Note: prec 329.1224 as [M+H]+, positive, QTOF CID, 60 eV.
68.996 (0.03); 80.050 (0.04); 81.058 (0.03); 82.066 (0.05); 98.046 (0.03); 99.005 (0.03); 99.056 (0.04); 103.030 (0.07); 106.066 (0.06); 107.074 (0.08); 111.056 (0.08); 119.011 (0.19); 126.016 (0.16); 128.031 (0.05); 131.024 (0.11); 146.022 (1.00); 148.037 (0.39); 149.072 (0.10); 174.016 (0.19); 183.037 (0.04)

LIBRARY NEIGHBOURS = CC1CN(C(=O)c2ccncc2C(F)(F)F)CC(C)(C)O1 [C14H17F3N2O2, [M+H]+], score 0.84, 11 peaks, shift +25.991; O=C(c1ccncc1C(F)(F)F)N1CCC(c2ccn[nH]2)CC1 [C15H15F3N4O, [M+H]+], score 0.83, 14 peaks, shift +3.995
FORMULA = C14H15F3N4O2
FRAGMENTS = 183.037 C8H5F2N2O+; 174.016 C7H3F3NO+; 148.037 C6H5F3N+; 146.022 C6H3F3N+; 131.024 C7H3N2O+; 128.031 C6H4F2N+; 82.066 C5H8N+; 80.050 C5H6N+
SMILES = C1CN(C(=O)c2ccncc2C(F)(F)F)CC2NC(=O)N(C)C12
